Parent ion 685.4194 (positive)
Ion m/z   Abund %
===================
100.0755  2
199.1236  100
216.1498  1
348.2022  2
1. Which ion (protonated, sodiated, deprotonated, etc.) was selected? [2M+H]+
2. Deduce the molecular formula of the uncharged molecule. C19H26N4O2
3. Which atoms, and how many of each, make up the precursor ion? C38H53N8O4+
4. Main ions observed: 199.1236 C13H15N2+
5. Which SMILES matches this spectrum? COC1CNC(C(=O)NC(C)c2ccc(-n3nc(C)cc3C)cc2)C1
6. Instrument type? Bruker timsTOF Pro 2
7. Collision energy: 60 eV
8. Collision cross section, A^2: 247.1
